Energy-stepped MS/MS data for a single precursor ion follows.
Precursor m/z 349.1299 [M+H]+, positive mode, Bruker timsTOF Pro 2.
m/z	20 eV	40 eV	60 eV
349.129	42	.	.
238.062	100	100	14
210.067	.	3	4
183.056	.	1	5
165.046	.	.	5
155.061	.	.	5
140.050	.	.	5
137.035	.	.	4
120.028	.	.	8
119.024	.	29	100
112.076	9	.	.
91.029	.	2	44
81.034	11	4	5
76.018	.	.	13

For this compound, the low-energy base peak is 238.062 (C13H8N3O2+) and the high-energy base peak is 119.024 (C6H3N2O+).
What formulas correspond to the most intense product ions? 238.062 C13H8N3O2+; 119.024 C6H3N2O+; 91.029 C5H3N2+; 81.034 C5H5O+; 76.018 C5H2N+. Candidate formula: C19H16N4O3. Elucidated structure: CN(Cc1ccco1)C(=O)Nc1ccc(Oc2cccc(C#N)c2)nc1.
